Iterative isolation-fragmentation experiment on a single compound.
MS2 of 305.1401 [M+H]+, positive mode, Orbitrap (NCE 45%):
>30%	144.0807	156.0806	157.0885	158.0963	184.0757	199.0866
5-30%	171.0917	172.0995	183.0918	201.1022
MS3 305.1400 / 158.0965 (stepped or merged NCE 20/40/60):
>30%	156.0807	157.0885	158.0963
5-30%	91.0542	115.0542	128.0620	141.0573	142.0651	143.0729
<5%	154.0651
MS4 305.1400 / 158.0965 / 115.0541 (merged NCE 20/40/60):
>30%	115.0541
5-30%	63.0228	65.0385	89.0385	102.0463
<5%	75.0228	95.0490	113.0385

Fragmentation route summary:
C18H17N4O+, minus C7H5N3O gives C11H12N+, minus C2H5N gives C9H7+
FORMULA	C18H16N4O
SMILES	Cc1ccc2nc(C)c(C(=O)NN=Cc3cccnc3)cc2c1
